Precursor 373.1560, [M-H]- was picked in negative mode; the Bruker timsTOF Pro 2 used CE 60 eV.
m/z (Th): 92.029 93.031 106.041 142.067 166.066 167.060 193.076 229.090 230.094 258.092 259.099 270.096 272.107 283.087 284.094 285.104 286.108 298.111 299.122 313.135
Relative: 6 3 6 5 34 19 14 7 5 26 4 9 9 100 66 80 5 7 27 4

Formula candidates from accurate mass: C23H22N2O3 (+0.6 ppm), C18H22F4N2O2 (+4.1 ppm), C18H28FO5P (-6.8 ppm), C14H25F3N2O6 (-8.5 ppm); 90 CHNOPSFCl formulas within 10 ppm
Which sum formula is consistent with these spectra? C23H22N2O3
Annotate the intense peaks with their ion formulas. 299.122 C20H15N2O-; 285.104 C19H13N2O-; 284.094 C19H12N2O-; 283.087 C19H11N2O-; 166.066 C12H8N-
Which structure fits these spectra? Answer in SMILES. C(C)N1CC(=Cc2cccc(OC)c2)c2nc3ccccc3c(C(=O)O)c2C1
